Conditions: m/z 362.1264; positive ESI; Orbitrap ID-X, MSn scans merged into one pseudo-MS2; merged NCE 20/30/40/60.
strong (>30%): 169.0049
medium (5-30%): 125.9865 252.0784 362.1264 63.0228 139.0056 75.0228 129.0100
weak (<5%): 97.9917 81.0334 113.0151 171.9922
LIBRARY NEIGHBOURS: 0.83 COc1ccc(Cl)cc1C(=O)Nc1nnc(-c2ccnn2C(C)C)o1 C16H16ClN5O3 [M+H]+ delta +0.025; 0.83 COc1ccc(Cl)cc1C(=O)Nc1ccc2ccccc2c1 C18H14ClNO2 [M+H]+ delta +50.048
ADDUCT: [M+H]+
FORMULA: C18H20ClN3O3
SMILES: COc1ccc(Cl)cc1C(=O)N1CCC(COc2ccc(C)nn2)C1
